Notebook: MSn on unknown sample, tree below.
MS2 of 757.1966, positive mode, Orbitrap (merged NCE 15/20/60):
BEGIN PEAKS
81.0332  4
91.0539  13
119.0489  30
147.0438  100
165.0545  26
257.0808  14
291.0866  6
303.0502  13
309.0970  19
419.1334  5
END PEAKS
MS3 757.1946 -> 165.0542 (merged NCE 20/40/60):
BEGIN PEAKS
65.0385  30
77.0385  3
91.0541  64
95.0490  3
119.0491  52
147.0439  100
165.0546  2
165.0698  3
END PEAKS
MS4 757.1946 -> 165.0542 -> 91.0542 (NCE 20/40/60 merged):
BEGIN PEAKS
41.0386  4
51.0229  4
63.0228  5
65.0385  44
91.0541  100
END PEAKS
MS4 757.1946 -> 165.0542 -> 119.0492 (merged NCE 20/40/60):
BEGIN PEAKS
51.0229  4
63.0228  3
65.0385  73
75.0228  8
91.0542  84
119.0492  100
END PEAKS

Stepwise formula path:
C36H37O18+ -(C27H28O15)-> C9H9O3+ -(C2H2O3)-> C7H7+
C36H37O18+ -(C27H28O15)-> C9H9O3+ -(CH2O2)-> C8H7O+
{"adduct": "[M+H]+", "formula": "C36H36O18", "class": "Phenylpropanoids and polyketides > Flavonoids", "np_class": "Shikimates and Phenylpropanoids / Flavonoids", "smiles": "CC1OC(Oc2c(-c3ccc(O)c(O)c3)oc3cc(O)cc(O)c3c2=O)C(OC2OC(COC(=O)C=Cc3ccc(O)cc3)C(O)C(O)C2O)C(O)C1O", "name": "Quercetin 3-O-[2''-O-(6'''-O-p-coumaroyl)-b-D-glucopyranosyl]-a-L-rhamnopyranoside", "main_family": "Ginkgoaceae"}
